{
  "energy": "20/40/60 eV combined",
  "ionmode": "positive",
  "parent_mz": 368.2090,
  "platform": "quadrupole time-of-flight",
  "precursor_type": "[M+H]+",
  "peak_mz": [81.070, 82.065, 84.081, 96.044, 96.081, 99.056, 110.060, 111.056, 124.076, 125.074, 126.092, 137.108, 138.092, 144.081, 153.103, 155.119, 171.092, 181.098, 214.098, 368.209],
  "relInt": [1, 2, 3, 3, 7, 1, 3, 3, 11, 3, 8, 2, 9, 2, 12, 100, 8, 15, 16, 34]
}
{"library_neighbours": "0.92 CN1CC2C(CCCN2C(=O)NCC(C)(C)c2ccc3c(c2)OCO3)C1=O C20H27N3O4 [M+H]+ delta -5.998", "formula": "C20H25N5O2", "diagnostic_ions": "84.081 = tetrahydropyridinium (piperidine type)", "smiles": "CN1CC2C(CCCN2C(=O)NCCc2ccc(-n3cccn3)cc2)C1=O"}
